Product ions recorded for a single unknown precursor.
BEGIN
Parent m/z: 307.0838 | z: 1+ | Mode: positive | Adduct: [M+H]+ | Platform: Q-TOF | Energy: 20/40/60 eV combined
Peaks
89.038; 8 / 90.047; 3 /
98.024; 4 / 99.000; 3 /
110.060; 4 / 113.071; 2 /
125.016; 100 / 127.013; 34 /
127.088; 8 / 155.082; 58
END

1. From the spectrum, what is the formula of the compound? C15H15ClN2O3
2. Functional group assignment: amide, imide, benzene ring, aryl chloride
3. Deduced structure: O=C1CC(N(C(=O)Cc2ccccc2Cl)C2CC2)C(=O)N1
